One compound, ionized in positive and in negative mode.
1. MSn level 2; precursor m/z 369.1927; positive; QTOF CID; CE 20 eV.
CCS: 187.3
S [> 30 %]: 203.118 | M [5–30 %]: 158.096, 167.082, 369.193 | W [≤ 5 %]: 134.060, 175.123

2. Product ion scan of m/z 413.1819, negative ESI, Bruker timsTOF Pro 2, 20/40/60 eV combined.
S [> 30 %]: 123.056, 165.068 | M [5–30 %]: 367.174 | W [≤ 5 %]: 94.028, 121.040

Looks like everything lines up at 368.1854 from 369.1927 as [M+H]+, 368.1837 from 413.1819 as [M+HCOO]- neutral.
formula	C20H24N4O3
fragments	from the [M+H]+ precursor, 203.118 C12H15N2O+, 167.082 C8H11N2O2+, 158.096 C11H12N+, 134.060 C8H8NO+
smiles	c1(CNC(C)=O)cc(OC2CCN(C(C(N)=O)c3ccccc3)C2)ccn1
name	N-{[4-({1-[carbamoyl(phenyl)methyl]pyrrolidin-3-yl}oxy)pyridin-2-yl]methyl}acetamide
